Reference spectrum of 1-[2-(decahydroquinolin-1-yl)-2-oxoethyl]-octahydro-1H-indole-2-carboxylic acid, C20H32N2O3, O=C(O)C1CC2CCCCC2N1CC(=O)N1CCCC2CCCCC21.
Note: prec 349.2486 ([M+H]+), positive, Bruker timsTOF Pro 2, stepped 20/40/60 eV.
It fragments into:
dominant [over 30%] at m/z 182.1188 [C10H16NO2+]; 349.2490 [C20H33N2O3+].
intermediate [5 to 30%] at m/z 136.1132 [C9H14N+]; 109.1020 [C8H13+]; 154.1235 [C9H16NO+]; 140.1444 [C9H18N+].
minor [up to 5%] at m/z 88.0397 [C3H6NO2+]; 303.2441 [C19H31N2O+]; 95.0860 [C7H11+].
Collision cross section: 187.9
